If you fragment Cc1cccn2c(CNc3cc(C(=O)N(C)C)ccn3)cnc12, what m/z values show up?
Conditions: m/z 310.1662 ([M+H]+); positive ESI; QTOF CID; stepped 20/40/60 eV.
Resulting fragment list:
145.0766 -- 100, 310.1667 -- 80, 133.0764 -- 34, 92.0495 -- 13, 202.0977 -- 11,
178.0981 -- 7, 144.0686 -- 6
